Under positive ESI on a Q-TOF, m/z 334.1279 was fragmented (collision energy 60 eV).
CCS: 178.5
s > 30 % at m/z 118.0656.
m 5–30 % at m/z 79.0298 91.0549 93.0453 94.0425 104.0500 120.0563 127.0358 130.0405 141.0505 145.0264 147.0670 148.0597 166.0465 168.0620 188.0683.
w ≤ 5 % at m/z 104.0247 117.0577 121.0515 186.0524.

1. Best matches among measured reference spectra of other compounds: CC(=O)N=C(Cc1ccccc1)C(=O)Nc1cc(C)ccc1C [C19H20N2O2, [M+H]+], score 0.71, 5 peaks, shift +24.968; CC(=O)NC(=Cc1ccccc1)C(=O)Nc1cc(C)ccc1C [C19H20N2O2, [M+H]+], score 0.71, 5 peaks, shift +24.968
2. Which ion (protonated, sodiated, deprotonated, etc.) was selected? [M+H]+
3. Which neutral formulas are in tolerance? C16H14F3N5 (+1.5 ppm), C10H25ClN3O5P (-4.2 ppm), C11H25Cl2N3O4 (-4.8 ppm), C9H20FN3O9 (+6.8 ppm), C13H18F3N5S (-8.6 ppm); 60 CHNOPSFCl formulas within 10 ppm
4. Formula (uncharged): C16H14F3N5
5. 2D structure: C1CN(c2ccc(C(F)(F)F)cc2)CCN1c1nccnc1C#N
